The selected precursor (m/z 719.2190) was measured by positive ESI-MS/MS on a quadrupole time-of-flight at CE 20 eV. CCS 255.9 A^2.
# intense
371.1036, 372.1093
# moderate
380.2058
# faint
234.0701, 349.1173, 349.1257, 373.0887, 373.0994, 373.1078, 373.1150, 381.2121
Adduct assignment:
[2M+Na]+
Neutral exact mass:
348.1144
Suggest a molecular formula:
C17H20N2O4S
State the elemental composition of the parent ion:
C34H40N4NaO8S2+
Determine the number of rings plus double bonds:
9
